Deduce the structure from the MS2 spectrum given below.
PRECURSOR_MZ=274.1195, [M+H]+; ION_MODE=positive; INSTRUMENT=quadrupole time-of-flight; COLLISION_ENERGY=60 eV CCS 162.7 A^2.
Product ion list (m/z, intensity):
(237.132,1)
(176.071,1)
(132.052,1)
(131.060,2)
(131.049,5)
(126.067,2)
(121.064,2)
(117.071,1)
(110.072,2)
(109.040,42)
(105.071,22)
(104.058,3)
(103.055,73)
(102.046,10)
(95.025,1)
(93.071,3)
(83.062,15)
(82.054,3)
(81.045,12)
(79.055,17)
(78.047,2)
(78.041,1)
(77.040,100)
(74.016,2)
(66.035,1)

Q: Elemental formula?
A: C14H15N3O3
Q: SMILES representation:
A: Cn1nccc1C(=O)NCCc1ccc(C(=O)O)cc1
